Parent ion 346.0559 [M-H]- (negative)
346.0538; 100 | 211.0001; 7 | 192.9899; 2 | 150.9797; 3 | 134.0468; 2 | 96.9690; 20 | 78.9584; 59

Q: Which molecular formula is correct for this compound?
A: C10H14N5O7P
Q: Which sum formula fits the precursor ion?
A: C10H13N5O7P-
Q: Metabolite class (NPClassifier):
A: Carbohydrates; Nucleosides
Q: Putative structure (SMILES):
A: O1C(COP(=O)(O)O)C(O)C(O)C1n1cnc2c(N)ncnc21
Q: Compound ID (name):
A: 5'-adenylic acid
Q: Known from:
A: Homo sapiens, Caenorhabditis elegans, Phaseolus vulgaris and others
Q: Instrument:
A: Orbitrap ID-X
Q: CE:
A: 20% (normalized)
